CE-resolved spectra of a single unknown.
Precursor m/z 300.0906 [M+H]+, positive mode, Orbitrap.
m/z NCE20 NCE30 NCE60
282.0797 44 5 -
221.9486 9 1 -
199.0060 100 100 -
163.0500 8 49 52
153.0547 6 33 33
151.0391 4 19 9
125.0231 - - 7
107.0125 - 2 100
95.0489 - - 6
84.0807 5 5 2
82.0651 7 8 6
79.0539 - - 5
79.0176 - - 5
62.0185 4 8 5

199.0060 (C8H7O4S+) rules the low-energy spectrum, and 107.0125 (C6H3O2+) rules the high-energy one.
1. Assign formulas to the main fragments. 282.0797 C13H16NO4S+; 199.0060 C8H7O4S+; 107.0125 C6H3O2+
2. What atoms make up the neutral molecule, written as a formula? C13H17NO5S
3. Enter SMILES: CC1(O)CCN(S(=O)(=O)c2ccc3c(c2)OCCO3)C1
